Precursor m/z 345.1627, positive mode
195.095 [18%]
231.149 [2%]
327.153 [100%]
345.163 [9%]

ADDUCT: [M+H]+
FORMULA: C19H24N2O2S
FRAGMENTS: 327.153 C19H23N2OS+; 195.095 C10H15N2S+
SMILES: Cc1cccc(CC(=O)N2CCN(CC(O)c3cccs3)CC2)c1
INSTRUMENT: Orbitrap ID-X
COLLISION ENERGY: 20% (normalized)
